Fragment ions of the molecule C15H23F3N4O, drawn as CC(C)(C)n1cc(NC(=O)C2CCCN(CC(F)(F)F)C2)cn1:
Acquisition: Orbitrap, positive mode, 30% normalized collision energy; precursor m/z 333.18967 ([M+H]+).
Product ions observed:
57.06990 3% = C4H9+; 84.05563 7% = C3H6N3+
140.11841 8% = C7H14N3+; 166.08400 72% = C7H11F3N+
194.07898 30% = C8H11F3NO+; 202.06662 3%
277.12769 100% = C11H16F3N4O+; 333.19003 8% = C15H24F3N4O+
